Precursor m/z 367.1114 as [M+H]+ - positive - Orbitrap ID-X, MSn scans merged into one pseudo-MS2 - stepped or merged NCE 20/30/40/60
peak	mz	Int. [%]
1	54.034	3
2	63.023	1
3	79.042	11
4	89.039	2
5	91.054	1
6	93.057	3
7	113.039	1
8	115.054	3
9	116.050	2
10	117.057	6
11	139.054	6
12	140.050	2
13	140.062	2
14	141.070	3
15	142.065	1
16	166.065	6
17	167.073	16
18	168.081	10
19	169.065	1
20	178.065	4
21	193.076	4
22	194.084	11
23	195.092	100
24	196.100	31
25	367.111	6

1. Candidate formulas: C20H18N2O3S (+0.8 ppm), C8H18F4N8S2 (+2.5 ppm), C12H22F4N2O2S2 (-4.8 ppm); 65 CHNOPSFCl formulas within 5 ppm
2. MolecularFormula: C20H18N2O3S
3. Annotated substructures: methoxy, aniline nitrogen, sulfonamide, benzene ring, pyridine
4. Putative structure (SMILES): COc1ccc(S(=O)(=O)Nc2ccccc2C=Cc2ccncc2)cc1
